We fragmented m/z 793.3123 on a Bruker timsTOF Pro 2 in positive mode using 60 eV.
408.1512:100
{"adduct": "[2M+Na]+", "neutral_mass": "385.1613", "formula": "C18H22F3N3O3"}
